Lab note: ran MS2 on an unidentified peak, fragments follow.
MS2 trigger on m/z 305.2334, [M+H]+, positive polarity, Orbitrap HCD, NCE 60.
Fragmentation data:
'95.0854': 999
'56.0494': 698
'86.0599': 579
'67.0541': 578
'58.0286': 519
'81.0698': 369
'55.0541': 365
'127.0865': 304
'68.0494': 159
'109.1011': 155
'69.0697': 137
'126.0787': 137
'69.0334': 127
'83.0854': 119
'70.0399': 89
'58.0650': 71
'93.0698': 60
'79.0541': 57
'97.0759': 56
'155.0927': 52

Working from [M+H]+: M = 305.2334 - 1.0073 = 304.2261 Da.
Of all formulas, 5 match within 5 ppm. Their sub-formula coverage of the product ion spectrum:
C17H28N4O -0.6 ppm, 100%
C17H36S2 +0.9 ppm, 11%
C16H32O5 +3.8 ppm, 11%
C14H29FN4O2 -4.4 ppm, 97%
C10H25FN10 +4.5 ppm, 69%
Fragment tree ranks C17H28N4O first (-0.6 ppm, RDBE 6).
So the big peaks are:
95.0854 C7H11+, loss of C10H18N4O
86.0599 C4H8NO+, loss of C13H21N3
67.0541 C5H7+, loss of C12H22N4O
58.0286 C2H4NO+, loss of C15H25N3
56.0494 C3H6N+, loss of C14H23N3O
Annotation: c1cn(C2COCC2NC2CCC3(CCCCC3)CC2)nn1, C17H28N4O
